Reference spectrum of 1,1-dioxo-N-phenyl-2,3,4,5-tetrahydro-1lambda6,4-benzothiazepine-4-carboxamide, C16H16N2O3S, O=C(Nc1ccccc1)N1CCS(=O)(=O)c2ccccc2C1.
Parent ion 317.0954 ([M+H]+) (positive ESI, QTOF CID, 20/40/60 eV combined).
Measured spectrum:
91.0550|52 [C7H7+],109.0114|59 [C6H5S+],137.0067|43 [C7H5OS+],155.0173|64 [C7H7O2S+],169.0327|82 [C8H9O2S+],198.0598|1000 [C9H12NO2S+],224.0383|152 [C10H10NO3S+]
CCS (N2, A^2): 167.9
